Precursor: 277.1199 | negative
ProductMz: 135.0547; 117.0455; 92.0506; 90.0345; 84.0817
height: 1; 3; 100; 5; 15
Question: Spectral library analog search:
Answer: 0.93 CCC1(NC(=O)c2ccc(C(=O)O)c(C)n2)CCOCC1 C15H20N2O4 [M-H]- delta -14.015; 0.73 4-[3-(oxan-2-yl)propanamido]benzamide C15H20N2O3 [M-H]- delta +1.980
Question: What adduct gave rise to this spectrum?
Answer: [M-H]-
Question: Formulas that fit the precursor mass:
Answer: C14H18N2O4 (+1.9 ppm), C8H19N6O3P (+5.6 ppm), C14H19ClN4 (-9.5 ppm); 19 CHNOPSFCl formulas within 10 ppm
Question: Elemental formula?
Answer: C14H18N2O4
Question: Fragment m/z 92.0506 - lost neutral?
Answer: C8H11NO4
Question: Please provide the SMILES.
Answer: Cc1nc(C(=O)NC2CCOC2(C)C)ccc1C(=O)O
Question: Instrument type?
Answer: Bruker timsTOF Pro 2
Question: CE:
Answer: 60 eV
Question: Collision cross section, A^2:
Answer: 175.4
